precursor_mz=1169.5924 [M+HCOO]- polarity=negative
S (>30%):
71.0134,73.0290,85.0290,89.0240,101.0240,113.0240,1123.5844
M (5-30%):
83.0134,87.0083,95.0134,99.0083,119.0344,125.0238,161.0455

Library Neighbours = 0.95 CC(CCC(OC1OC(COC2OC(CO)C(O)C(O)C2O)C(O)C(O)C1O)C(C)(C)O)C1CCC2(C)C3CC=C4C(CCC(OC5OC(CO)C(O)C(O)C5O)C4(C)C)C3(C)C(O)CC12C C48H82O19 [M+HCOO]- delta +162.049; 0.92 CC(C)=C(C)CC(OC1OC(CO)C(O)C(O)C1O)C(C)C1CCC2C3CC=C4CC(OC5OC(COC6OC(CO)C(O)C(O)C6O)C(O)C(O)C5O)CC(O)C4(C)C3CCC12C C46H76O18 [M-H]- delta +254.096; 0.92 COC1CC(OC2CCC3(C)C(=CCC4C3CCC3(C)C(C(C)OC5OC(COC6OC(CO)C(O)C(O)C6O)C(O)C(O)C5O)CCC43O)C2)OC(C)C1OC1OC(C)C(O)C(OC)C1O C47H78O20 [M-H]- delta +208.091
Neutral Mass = 1124.5979
Formula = C54H92O24
Fragments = 1123.5844 C54H91O24-; 113.0240 C5H5O3-; 101.0240 C4H5O3-; 89.0240 C3H5O3-; 85.0290 C4H5O2-; 83.0134 C4H3O2-; 73.0290 C3H5O2-; 71.0134 C3H3O2-
Class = Lipids and lipid-like molecules > Steroids and steroid derivatives > Steroidal glycosides
Name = Mogroside IV
Smiles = CC(CCC(OC1OC(CO)C(O)C(O)C1OC1OC(CO)C(O)C(O)C1O)C(C)(C)O)C1CCC2(C)C3CC=C4C(CCC(OC5OC(COC6OC(CO)C(O)C(O)C6O)C(O)C(O)C5O)C4(C)C)C3(C)C(O)CC12C
Instrument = Orbitrap ID-X
Collision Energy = stepped or merged NCE 15/20/60
